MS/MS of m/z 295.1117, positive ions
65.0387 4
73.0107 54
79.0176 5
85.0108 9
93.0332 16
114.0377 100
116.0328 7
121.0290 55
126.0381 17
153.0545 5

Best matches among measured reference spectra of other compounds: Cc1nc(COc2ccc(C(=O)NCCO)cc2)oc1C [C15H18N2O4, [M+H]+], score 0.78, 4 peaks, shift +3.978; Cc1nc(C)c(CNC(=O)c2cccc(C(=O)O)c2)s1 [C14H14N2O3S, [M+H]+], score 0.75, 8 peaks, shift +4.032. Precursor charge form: [M+H]+. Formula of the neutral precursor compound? C14H18N2O3S. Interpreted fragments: 126.0381 C6H8NS+, 121.0290 C7H5O2+, 114.0377 C5H8NS+, 93.0332 C6H5O+, 79.0176 C5H3O+. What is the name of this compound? methyl 5-({[(2,4-dimethyl-1,3-thiazol-5-yl)methyl]amino}methyl)-2-methylfuran-3-carboxylate. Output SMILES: COC(=O)c1cc(CNCc2sc(C)nc2C)oc1C. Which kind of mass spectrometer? Bruker timsTOF Pro 2. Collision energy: 60 eV. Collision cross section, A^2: 159.4.
